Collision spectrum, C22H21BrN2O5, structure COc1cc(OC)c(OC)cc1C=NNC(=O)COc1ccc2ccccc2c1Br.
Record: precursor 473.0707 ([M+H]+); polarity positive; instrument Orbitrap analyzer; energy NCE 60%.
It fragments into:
150.0673 30 C9H10O2+
151.0750 35 C9H11O2+
153.0543 17 C8H9O3+
156.0566 13 C11H8O+
164.0340 14
166.0622 24 C9H10O3+
176.0704 12 C10H10NO2+
178.0488 15 C9H8NO3+
178.0625 22 C10H10O3+
179.0680 32
179.0815 100 C9H11N2O2+
191.0337 14
194.0940 15
206.0573 82
221.0812 66
221.9675 12 C10H7BrO+
